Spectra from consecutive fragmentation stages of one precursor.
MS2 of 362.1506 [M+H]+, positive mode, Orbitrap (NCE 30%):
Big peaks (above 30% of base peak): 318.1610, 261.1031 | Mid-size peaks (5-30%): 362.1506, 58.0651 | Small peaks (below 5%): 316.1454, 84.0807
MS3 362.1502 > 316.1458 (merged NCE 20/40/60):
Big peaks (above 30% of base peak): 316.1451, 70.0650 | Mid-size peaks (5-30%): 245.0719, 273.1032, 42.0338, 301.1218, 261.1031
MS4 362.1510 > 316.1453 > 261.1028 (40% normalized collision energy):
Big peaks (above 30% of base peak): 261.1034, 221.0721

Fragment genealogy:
C18H21FN3O4+ -(CH2O2)-> C17H19FN3O2+ -(C3H5N)-> C14H14FN2O2+
formula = C18H20FN3O4
class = Organoheterocyclic compounds > Quinolines and derivatives > Quinoline carboxylic acids
name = Levofloxacin
smiles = C1Oc2c(N3CCN(C)CC3)c(F)cc3c(=O)c(C(=O)O)cn(c23)C1C
reported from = Streptomyces hygroscopicus
